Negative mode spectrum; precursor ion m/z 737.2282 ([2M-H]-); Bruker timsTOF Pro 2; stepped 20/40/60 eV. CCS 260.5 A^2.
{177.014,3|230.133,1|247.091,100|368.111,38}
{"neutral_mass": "369.1181", "formula": "C16H23N3O3S2", "groups": "sulfonamide; thioether; benzene ring; pyrimidine", "smiles": "CC(C)CCn1c(SCCCS(N)(=O)=O)nc2ccccc2c1=O", "name": "3-{[3-(3-methylbutyl)-4-oxo-3,4-dihydroquinazolin-2-yl]sulfanyl}propane-1-sulfonamide"}
